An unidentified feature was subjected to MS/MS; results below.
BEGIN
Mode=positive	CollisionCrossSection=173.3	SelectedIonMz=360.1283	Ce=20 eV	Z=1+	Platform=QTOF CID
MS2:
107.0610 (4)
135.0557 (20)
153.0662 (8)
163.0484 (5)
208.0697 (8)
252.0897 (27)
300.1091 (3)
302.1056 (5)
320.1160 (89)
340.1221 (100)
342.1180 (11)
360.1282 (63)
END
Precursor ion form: [M+H]+. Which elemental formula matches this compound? C14H16F3N5O3. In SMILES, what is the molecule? Cc1cn(CC(=O)NC2COCC2Oc2cn[nH]c2)nc1C(F)(F)F.
